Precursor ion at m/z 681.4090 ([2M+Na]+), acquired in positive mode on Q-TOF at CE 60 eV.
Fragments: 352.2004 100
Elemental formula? C19H27N3O2
Major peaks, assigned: 352.2004 C19H27N3NaO2+
